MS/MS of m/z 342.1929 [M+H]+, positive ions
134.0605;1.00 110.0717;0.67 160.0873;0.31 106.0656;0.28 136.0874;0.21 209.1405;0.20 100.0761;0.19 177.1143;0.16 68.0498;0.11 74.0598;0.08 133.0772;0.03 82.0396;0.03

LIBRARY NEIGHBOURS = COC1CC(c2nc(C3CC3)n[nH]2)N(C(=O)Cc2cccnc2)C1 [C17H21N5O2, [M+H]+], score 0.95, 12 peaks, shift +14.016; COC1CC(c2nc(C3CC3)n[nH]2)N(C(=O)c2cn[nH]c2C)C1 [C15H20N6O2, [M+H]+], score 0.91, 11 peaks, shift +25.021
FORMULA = C18H23N5O2
SMILES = COC1CC(c2nc(C3CC3)n[nH]2)N(C(=O)Cc2ccc(C)nc2)C1
INSTRUMENT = Bruker timsTOF Pro 2
COLLISION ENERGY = 40 eV
CCS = 189.6
